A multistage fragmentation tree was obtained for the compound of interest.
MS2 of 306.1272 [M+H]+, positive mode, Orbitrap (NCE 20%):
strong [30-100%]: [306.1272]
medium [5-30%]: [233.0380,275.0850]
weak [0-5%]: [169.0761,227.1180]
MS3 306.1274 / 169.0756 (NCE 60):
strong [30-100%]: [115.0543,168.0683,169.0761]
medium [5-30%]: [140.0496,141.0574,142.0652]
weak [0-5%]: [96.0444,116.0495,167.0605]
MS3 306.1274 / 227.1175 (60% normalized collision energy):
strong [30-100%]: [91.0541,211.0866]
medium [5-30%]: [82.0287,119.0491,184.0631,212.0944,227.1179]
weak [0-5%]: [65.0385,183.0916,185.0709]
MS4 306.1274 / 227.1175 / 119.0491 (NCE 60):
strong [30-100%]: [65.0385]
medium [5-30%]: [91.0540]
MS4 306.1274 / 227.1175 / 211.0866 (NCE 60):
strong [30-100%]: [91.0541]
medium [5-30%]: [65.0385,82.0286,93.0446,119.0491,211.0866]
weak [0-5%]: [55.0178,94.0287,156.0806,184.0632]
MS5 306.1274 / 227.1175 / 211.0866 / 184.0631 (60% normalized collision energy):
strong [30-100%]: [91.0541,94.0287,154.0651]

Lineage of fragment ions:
C15H20N3O2S+, minus C4H11NO2S gives C11H9N2+
FORMULA: C15H19N3O2S
SMILES: CNS(=O)(=O)c1cccnc1Nc1cccc(C(C)C)c1
